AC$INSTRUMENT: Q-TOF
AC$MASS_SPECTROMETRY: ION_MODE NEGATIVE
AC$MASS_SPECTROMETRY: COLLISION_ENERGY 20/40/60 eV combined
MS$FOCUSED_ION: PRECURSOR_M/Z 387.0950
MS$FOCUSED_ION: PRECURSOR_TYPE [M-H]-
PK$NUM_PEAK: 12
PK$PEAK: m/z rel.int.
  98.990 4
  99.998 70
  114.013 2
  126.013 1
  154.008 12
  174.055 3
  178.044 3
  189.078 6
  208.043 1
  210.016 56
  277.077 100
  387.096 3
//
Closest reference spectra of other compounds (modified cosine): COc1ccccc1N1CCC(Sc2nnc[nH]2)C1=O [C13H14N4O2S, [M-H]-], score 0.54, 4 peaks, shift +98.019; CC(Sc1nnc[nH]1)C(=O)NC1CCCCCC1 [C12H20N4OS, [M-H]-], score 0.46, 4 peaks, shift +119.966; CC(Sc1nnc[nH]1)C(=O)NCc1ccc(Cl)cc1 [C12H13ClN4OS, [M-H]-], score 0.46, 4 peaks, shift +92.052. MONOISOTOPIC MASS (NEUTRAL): 388.1028. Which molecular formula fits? C18H20N4O2S2. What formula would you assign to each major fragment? 277.077 C12H13N4O2S-; 210.016 C8H8N3S2-; 154.008 C5H4N3OS-; 99.998 C2H2N3S-. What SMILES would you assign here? COc1ccccc1NC(=O)C(C)Sc1nncn1CCc1cccs1.
